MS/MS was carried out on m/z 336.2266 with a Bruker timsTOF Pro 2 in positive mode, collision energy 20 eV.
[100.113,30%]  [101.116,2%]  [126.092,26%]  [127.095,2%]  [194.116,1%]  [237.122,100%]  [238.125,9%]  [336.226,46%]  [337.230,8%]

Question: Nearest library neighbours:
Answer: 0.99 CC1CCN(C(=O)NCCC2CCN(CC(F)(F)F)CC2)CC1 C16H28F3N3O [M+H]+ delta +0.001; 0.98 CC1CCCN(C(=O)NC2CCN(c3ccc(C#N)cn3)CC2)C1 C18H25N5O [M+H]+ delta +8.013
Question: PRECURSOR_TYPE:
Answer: [M+H]+
Question: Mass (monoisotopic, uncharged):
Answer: 335.2184
Question: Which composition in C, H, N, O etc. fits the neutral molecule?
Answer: C16H28F3N3O
Question: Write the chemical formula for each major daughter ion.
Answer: 237.122 C10H16F3N2O+, 126.092 C7H12NO+, 100.113 C6H14N+
Question: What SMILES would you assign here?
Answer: CC1CCCN(C(=O)NCCC2CCN(CC(F)(F)F)CC2)C1
